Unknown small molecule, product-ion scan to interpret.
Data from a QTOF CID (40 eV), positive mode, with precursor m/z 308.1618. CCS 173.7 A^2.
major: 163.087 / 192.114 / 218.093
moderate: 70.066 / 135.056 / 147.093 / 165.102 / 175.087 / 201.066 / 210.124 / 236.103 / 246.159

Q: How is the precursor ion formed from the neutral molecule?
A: [M+H]+
Q: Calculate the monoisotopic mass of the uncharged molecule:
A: 307.1532
Q: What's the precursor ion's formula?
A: C15H22N3O4+
Q: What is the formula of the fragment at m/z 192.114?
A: C10H14N3O+
Q: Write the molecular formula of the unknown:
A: C15H21N3O4
Q: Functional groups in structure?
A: carboxylic acid, carbamate, piperidine, imidazole
Q: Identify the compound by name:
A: 2-{1-[(cyclopropylmethoxy)carbonyl]piperidin-3-yl}-4-methyl-1H-imidazole-5-carboxylic acid
Q: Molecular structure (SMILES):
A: O=C(OCC1CC1)N1CCCC(c2nc(C)c(C(=O)O)[nH]2)C1
